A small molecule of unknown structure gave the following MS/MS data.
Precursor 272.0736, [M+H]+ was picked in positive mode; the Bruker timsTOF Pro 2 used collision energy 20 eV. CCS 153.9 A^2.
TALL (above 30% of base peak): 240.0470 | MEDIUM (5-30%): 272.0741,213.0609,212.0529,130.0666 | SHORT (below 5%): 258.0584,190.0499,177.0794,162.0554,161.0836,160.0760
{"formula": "C12H11F2NO4", "smiles": "COC(=O)c1cc2c(OC(F)F)c(OC)ccc2[nH]1", "name": "methyl 4-(difluoromethoxy)-5-methoxy-1H-indole-2-carboxylate"}
